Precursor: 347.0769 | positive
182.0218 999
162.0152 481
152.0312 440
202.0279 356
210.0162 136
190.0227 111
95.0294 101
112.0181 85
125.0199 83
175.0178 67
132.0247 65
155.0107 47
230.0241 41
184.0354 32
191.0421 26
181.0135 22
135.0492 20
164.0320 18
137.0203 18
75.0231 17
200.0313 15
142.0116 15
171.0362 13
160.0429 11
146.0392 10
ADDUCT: [M+H]+
NEUTRAL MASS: 346.0689
FORMULA: C13H10F4N4O3
FRAGMENTS: 95.0294 C6H4F+
RDBE: 9
SMILES: COC(=O)CNC(=O)c1nnn(-c2cccc(F)c2)c1C(F)(F)F
INSTRUMENT: Bruker timsTOF Pro 2
COLLISION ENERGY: 60 eV
CCS: 168.6
